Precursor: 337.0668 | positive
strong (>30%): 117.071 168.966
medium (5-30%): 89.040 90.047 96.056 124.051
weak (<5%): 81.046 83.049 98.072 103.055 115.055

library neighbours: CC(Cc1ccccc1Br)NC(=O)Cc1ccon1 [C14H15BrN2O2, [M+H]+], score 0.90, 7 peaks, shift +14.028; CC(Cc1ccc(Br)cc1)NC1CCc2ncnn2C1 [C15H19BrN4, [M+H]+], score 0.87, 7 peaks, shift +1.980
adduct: [M+H]+
formula: C14H17BrN4O
fragments: 168.966 C7H6Br+, 124.051 C5H6N3O+, 117.071 C9H9+
smiles: Brc1ccc(C(C)CNC(=O)Nc2ccn(C)n2)cc1
instrument: Bruker timsTOF Pro 2
collision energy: 60 eV
ccs: 164.7
